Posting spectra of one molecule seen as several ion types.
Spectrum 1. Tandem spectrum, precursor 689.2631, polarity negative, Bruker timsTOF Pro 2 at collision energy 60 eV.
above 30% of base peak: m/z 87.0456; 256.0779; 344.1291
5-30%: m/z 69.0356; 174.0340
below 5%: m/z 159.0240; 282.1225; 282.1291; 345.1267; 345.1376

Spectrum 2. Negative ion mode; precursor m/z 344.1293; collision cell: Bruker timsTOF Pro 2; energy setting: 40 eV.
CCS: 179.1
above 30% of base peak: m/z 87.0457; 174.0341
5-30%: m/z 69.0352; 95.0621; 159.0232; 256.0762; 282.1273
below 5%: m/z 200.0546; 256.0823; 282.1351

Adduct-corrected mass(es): 345.1352 from 689.2631 as [2M-H]-; 345.1366 from 344.1293 as [M-H]-.
Formula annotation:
C14H23N3O5S
Which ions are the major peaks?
from the [2M-H]- precursor, 174.0340 C5H8N3O2S-, 87.0456 C4H7O2-, 69.0356 C4H5O-
Canonical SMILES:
Cc1cnn(C)c1S(=O)(=O)N1CCC(O)(C(C)(C)C(=O)O)CC1
